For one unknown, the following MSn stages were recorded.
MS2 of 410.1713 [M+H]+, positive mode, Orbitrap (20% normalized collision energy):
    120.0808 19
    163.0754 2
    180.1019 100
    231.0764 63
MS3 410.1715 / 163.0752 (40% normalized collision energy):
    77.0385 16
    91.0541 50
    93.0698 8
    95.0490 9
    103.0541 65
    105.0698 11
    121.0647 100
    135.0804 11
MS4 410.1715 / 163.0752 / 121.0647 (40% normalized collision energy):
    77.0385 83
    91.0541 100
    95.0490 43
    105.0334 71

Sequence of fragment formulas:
C22H24N3O5+, minus C12H13N3O3 gives C10H11O2+, minus C2H2O gives C8H9O+
Which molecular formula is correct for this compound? C22H23N3O5. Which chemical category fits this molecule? Carboxylic acids and derivatives / Amino acids, peptides, and analogues. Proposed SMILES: COC(=O)C(Cc1ccccc1)NC(=O)CCC1NC(=O)c2ccccc2NC1=O.
